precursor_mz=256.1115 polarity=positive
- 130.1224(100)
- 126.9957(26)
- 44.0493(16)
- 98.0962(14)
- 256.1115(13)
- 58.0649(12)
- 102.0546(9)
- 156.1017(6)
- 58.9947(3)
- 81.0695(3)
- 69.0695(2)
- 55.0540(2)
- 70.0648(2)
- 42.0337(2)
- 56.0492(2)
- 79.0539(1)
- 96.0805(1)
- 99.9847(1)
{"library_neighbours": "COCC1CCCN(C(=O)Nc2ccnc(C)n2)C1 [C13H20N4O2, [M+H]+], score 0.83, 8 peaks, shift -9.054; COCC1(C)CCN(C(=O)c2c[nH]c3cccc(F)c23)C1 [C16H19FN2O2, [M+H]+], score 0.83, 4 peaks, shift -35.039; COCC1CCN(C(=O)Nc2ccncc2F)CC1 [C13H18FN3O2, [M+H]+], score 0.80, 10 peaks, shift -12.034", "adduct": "[M+H]+", "neutral_mass": "255.1041", "formula": "C11H17N3O2S", "smiles": "COC1CCCN(C(=O)Nc2nccs2)CC1", "instrument": "Orbitrap ID-X", "collision_energy": "merged NCE 15/20/60"}
